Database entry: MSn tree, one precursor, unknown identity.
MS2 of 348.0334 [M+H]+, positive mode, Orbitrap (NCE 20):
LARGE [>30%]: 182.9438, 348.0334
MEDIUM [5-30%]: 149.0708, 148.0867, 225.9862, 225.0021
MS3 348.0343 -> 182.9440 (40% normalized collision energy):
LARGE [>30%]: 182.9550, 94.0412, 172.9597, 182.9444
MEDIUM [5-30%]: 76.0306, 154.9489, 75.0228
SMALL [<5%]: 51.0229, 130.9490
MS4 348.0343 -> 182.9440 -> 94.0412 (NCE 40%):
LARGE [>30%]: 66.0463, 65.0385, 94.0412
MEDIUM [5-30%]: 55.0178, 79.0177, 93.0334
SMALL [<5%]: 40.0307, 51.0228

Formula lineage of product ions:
C15H15BrN3O2+ -(C8H11N3O)-> C7H4BrO+
Which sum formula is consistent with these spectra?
C15H14BrN3O2
Elucidated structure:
O=C(NCCNC(=O)c1ccccc1Br)c1ccncc1
